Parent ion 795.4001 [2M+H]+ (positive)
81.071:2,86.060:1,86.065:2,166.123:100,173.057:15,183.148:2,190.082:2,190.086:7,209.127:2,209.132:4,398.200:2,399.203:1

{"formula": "C20H26F3N3O2", "smiles": "c1cccc(CNC(=O)NC2CCCC(N3CCCC3=O)C2)c1CC(F)(F)F", "instrument": "Bruker timsTOF Pro 2", "collision_energy": "60 eV"}
